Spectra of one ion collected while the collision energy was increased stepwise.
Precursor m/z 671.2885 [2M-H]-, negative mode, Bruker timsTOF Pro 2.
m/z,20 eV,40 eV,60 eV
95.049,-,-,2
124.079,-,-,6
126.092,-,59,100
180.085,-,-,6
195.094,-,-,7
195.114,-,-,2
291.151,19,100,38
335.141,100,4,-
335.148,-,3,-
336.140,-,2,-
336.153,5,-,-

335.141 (C17H20FN2O4-) dominates at low energy and 126.092 (C7H12NO-) at high energy.
Assign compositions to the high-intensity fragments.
335.141 C17H20FN2O4-, 291.151 C16H20FN2O2-, 126.092 C7H12NO-
Which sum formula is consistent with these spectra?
C17H21FN2O4
Can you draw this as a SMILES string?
CC(NC(=O)CN1CCCCCC1=O)(C(=O)O)c1ccc(F)cc1
